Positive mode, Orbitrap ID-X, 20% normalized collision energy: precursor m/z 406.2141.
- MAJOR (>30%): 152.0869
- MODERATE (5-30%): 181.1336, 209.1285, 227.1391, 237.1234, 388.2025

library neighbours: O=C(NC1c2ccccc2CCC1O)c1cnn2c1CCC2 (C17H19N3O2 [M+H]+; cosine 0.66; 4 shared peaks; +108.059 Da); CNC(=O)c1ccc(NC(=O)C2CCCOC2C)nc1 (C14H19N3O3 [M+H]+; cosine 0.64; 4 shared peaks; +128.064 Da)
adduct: [M+H]+
neutral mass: 405.2064
candidate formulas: C14H28FN9O2S (-0.6 ppm), C21H28FN3O4 (+1.1 ppm), C18H32ClF4NO2 (+2.6 ppm); 41 CHNOPSFCl formulas within 5 ppm
formula: C21H28FN3O4
precursor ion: C21H29FN3O4+
fragments: 388.2025 C21H27FN3O3+, 209.1285 C11H17N2O2+, 152.0869 C9H11FN+
neutral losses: H2O (water) to 388.2025
smiles: CC1CC(C)CC2(C1)NC(=O)N(CC(=O)NC(C)C(O)c1ccc(F)cc1)C2=O
